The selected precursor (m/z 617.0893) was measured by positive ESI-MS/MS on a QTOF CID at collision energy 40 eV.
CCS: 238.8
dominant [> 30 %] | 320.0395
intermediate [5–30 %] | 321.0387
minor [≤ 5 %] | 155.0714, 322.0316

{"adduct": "[2M+Na]+", "neutral_mass": "297.0493", "formula": "C13H15NO3S2", "fragments": "320.0395 C13H15NNaO3S2+", "smiles": "COc1ccc(C)cc1S(=O)(=O)NCc1cccs1"}
